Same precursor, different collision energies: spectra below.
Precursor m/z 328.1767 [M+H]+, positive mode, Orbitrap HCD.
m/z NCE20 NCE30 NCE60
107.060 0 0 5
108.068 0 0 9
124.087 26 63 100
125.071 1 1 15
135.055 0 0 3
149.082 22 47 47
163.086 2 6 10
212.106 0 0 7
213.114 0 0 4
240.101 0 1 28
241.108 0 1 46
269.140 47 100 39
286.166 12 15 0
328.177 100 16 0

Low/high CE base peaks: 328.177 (C17H22N5O2+) / 124.087 (C6H10N3+).
- What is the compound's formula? C17H21N5O2
- Suggested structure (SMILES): CCOc1ccc(NC(=NC(C)=O)Nc2nc(C)cc(C)n2)cc1
